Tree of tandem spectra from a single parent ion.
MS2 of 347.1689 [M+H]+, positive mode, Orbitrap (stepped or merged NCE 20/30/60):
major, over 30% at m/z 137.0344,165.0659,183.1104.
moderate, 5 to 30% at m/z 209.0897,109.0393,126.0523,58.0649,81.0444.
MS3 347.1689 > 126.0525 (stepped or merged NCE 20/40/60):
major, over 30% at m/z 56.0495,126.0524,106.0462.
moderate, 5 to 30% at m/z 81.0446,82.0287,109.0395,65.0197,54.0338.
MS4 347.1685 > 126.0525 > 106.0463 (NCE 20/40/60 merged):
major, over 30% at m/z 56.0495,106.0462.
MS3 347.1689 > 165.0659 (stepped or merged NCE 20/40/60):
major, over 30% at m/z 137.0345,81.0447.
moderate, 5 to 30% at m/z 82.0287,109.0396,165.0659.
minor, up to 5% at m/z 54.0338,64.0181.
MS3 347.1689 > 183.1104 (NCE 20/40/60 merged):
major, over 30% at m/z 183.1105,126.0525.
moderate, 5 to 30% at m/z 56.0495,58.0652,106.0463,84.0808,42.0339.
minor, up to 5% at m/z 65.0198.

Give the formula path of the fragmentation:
C15H22F3N4O2+ -(C11H15N3O2)-> C4H7F3N+ -(FH)-> C4H6F2N+
C15H22F3N4O2+ -(C7H13F3N2)-> C8H9N2O2+
C15H22F3N4O2+ -(C8H8N2O2)-> C7H14F3N2+
formula: C15H21F3N4O2
smiles: CCOc1ncccc1NC(=O)N1CCN(CC(F)(F)F)C(C)C1
